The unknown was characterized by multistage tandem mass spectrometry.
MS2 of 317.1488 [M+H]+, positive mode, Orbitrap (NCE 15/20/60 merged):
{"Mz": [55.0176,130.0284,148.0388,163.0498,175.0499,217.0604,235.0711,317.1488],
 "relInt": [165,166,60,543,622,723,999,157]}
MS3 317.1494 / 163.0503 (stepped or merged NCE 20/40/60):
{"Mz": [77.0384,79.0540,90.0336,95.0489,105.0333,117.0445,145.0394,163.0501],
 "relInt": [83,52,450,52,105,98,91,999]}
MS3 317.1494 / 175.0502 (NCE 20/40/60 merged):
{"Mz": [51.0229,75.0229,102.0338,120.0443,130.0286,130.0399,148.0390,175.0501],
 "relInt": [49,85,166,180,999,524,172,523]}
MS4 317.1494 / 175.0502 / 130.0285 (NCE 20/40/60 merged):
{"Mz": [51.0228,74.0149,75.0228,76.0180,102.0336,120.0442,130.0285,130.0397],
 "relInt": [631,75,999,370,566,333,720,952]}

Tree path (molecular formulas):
C17H21N2O4+, minus C9H14O2 gives C8H7N2O2+
C17H21N2O4+, minus C8H14O2 gives C9H7N2O2+, minus CH3NO gives C8H4NO+
- Identify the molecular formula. C17H20N2O4
- Structure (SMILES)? O=C(CCn1[nH]c(=O)c2ccccc2c1=O)OC1CCCCC1
- Annotated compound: cyclohexyl 3-(1,4-dioxo-3H-phthalazin-2-yl)propanoate
